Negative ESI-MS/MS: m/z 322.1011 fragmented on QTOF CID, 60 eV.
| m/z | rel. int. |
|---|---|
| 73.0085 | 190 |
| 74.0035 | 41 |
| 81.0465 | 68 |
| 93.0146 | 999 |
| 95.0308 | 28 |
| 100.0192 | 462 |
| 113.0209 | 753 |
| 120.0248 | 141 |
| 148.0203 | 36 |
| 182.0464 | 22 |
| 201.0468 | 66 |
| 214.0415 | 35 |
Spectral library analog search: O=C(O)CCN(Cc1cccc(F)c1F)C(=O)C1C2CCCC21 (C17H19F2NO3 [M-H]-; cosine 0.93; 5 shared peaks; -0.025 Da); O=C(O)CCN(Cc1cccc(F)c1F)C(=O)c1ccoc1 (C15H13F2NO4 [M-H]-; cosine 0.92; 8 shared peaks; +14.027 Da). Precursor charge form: [M-H]-. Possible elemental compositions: C15H15F2N3O3 (+0.7 ppm), C10H16ClF2N7O (+3.4 ppm), C12H22ClN3O3S (+4.1 ppm); 56 CHNOPSFCl formulas within 10 ppm. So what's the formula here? C15H15F2N3O3. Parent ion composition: C15H14F2N3O3-. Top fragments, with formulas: 148.0203 C8H3FNO-; 120.0248 C7H3FN-; 113.0209 C6H3F2-; 93.0146 C6H2F-; 73.0085 C6H-. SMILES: Cn1cc(C(=O)N(CCC(=O)O)Cc2cccc(F)c2F)cn1.
